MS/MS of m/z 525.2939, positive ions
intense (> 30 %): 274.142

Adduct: [2M+Na]+
Formula: C14H21NO3
Fragments: 274.142 C14H21NNaO3+
Rdbe: 5
Instrument: Bruker timsTOF Pro 2
Collision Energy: stepped 20/40/60 eV
Ccs: 222.2
